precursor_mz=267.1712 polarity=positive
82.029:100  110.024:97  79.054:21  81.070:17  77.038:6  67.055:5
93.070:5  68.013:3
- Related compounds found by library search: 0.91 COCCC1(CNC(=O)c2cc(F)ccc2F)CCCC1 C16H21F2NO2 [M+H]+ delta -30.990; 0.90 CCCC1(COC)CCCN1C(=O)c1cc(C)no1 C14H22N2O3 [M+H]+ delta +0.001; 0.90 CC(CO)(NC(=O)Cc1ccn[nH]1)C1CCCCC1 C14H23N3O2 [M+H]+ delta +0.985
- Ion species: [M+H]+
- Elemental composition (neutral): C14H22N2O3
- Formula, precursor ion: C14H23N2O3+
- Loss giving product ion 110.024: C9H19NO
- Structural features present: amide
- Enter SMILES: C(C(=O)NCC1CCOC1C(C)(C)C)c1ccon1
- Instrument: Bruker timsTOF Pro 2
- Which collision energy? 60 eV
- CCS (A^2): 160.7
